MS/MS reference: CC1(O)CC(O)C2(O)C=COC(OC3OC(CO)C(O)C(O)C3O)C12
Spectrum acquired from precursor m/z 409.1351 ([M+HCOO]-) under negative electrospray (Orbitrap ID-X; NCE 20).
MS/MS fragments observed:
idx	mz	Int.
1	44.9977	4
2	59.0133	4
3	89.0239	9
4	113.0239	4
5	119.0344	5
6	143.0344	3
7	161.0448	4
8	165.0549	5
9	179.0554	15
10	183.0654	31
11	201.0760	32
12	363.1289	100
